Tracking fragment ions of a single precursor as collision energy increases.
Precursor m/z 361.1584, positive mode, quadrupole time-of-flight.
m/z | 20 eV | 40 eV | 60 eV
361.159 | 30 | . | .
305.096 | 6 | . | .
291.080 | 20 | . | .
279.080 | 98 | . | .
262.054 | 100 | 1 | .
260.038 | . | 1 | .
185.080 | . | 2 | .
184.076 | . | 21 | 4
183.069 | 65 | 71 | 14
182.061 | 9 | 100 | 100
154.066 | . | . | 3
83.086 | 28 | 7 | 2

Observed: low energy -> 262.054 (C13H12NO3S+) base peak; high energy -> 182.061 (C12H8NO+) base peak.
Q: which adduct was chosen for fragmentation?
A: [M+H]+
Q: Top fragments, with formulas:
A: 291.080 C14H15N2O3S+, 279.080 C13H15N2O3S+, 262.054 C13H12NO3S+, 183.069 C12H9NO+, 182.061 C12H8NO+, 83.086 C6H11+
Q: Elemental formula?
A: C19H24N2O3S
Q: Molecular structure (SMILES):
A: c1cc(Oc2ncccc2CNC(C)C2(C)CC2)cc(S(C)(=O)=O)c1
